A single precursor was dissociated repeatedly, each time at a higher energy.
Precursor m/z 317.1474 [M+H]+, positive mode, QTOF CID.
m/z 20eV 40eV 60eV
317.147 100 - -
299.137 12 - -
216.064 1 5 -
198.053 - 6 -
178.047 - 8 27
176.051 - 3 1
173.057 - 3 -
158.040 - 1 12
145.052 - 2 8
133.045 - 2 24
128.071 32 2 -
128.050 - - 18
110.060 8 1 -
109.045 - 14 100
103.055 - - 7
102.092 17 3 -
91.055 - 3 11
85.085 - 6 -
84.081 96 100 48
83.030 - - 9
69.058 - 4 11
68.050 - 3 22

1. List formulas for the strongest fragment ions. 299.137 C15H18F3N2O+; 178.047 C10H6F2N+; 133.045 C9H6F+; 128.071 C6H10NO2+; 128.050 C9H6N+; 102.092 C5H12NO+; 91.055 C7H7+; 84.081 C5H10N+
2. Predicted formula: C15H19F3N2O2
3. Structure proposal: CCC1(O)CN(C(=O)NC(Cc2ccccc2)C(F)(F)F)C1
4. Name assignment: 3-ethyl-3-hydroxy-N-(1,1,1-trifluoro-3-phenylpropan-2-yl)azetidine-1-carboxamide
